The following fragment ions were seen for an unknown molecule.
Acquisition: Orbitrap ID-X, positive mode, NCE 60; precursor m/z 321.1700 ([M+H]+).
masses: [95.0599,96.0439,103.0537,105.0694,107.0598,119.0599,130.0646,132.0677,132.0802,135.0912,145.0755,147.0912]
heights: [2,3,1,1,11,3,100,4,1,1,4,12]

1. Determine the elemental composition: C19H20N4O
2. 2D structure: O=C(Cn1ccc2ccccc21)NC1CCN(c2ccccn2)C1
